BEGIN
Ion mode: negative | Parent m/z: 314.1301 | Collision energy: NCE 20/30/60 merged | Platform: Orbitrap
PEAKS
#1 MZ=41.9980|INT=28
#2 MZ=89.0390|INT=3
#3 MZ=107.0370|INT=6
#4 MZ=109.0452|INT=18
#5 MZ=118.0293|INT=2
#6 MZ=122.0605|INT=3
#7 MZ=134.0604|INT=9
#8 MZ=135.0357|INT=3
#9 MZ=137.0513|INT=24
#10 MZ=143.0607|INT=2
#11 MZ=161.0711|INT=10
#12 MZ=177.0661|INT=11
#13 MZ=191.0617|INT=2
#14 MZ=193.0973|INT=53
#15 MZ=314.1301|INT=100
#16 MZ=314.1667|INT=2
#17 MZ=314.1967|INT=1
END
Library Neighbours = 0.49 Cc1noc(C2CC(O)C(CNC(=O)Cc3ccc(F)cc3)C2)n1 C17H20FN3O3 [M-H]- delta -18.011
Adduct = [M-H]-
Formula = C17H18FN3O2
Fragments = 193.0973 C10H13N2O2-; 177.0661 C9H9N2O2-; 161.0711 C9H9N2O-; 137.0513 C7H6FN2-; 41.9980 CNO-
Smiles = CC(Nc1ccccc1OC)C(=O)NN=Cc1ccc(F)cc1
